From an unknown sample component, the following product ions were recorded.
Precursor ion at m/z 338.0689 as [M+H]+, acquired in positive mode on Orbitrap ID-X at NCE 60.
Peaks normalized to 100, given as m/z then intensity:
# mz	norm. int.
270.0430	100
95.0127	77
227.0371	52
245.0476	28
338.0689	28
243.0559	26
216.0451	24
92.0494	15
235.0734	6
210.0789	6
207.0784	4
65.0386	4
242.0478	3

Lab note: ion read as [M+H]+, so M = 338.0689 - 1.0073 = 337.0616 Da.
Elemental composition C18H12ClN3O2 (-0.5 ppm, RDBE 14), picked from 44 formulas within 5 ppm.
Fragment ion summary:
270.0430 C14H9ClN3O+, loss of C4H4O
242.0478 C13H9ClN3+, loss of C5H4O2
227.0371 C13H8ClN2+, loss of C5H5NO2
207.0784 C13H9N3+, loss of C5H4ClO2
95.0127 C5H3O2+, loss of C13H10ClN3
92.0494 C6H6N+, loss of C12H7ClN2O2
Solution: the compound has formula C18H12ClN3O2 and SMILES c1coc(C(=O)Nc2ccc(Cl)c(-c3nc4ccccc4[nH]3)c2)c1.
